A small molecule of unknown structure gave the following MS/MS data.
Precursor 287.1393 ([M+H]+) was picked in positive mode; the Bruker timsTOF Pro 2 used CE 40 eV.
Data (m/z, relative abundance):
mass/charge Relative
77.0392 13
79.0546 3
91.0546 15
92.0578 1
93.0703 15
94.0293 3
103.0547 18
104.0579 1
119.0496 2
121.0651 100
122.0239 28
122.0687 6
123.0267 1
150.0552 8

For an [M+H]+ ion, the uncharged species has mass 287.1393 - 1.0073 = 286.1320 Da.
Formula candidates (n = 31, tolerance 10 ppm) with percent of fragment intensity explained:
C16H18N2O3 +1.0 ppm, 99%
C13H19FN2O4 -3.0 ppm, 99%
C10H19N6O2P +4.6 ppm, 97%
Rather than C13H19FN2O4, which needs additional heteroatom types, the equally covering C16H18N2O3 is selected (+1.0 ppm, RDBE 9).
What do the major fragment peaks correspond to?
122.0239 C6H4NO2+, loss of C10H15NO
121.0651 C8H9O+, loss of C8H10N2O2
103.0547 C8H7+, loss of C8H12N2O3
93.0703 C7H9+, loss of C9H10N2O3
91.0546 C7H7+, loss of C9H12N2O3
Here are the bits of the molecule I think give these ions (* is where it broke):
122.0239 *Oc1ncccc1C(*)=O
121.0651 *C1CCCc2occc21
The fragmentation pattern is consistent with CCOc1ncccc1C(=O)NC1CCCc2occc21, formula C16H18N2O3.
